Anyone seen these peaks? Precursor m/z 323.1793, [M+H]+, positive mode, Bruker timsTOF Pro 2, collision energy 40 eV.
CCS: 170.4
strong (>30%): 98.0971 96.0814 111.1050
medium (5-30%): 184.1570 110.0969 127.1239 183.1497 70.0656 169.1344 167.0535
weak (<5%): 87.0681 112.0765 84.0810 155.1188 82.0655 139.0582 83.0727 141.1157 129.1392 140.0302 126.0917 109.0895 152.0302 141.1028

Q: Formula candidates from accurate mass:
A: C17H26N2O2S (+1.6 ppm), C22H23FO (-3.9 ppm), C14H25ClF2N4 (-4.8 ppm), C19H24F2O2 (-7.5 ppm); 29 CHNOPSFCl formulas within 10 ppm
Q: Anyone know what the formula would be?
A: C17H26N2O2S
Q: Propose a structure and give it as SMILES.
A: O(c1ccc(SC)cc1)C(C)C(=O)NCC1CCCN(C)C1
Q: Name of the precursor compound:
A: N-[(1-methylpiperidin-3-yl)methyl]-2-[4-(methylsulfanyl)phenoxy]propanamide
